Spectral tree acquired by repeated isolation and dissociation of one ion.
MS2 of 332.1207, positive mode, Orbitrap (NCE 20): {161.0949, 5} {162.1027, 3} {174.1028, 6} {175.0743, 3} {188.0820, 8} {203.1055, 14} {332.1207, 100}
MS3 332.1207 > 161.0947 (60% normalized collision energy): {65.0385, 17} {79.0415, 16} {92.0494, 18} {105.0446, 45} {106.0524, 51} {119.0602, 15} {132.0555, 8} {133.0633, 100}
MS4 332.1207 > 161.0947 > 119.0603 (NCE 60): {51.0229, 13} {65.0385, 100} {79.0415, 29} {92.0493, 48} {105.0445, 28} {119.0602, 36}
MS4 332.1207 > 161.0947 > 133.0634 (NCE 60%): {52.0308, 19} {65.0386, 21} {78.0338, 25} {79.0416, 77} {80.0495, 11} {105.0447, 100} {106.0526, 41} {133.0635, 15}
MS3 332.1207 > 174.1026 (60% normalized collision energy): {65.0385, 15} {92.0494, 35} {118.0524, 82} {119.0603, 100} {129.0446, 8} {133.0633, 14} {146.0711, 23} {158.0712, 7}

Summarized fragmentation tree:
C17H16F2N3O2+ -(C8H5F2O2)-> C9H11N3+ -(C2H4N)-> C7H7N2+
C17H16F2N3O2+ -(C8H5F2O2)-> C9H11N3+ -(C2H4)-> C7H7N3+
C17H16F2N3O2+ -(C7H4F2O2)-> C10H12N3+
Adduct: [M+H]+
Formula: C17H15F2N3O2
Smiles: CCn1c(NC(=O)COc2ccc(F)cc2F)nc2ccccc21
